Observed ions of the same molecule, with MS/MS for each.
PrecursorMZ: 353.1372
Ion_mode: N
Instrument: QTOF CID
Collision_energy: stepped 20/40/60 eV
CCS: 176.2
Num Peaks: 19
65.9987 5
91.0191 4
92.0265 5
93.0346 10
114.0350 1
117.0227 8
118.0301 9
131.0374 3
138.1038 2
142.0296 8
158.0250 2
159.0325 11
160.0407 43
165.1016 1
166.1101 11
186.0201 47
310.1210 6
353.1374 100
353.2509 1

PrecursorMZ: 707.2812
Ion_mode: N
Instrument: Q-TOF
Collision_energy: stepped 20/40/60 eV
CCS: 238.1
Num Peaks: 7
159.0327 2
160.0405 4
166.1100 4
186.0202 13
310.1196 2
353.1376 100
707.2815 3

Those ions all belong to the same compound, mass 354.1445 from 353.1372 as [M-H]-; 354.1442 from 707.2812 as [2M-H]-.
Question: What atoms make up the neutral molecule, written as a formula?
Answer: C17H18N6O3
Question: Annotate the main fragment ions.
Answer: from the [2M-H]- precursor, 353.1376 C17H17N6O3-; 186.0202 C10H4NO3-; 166.1100 C7H12N5-; 160.0405 C9H6NO2-
Question: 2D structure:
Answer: O=C(c1cc(-c2cccc(O)c2)on1)N1CCC(Cc2nnn[nH]2)CC1
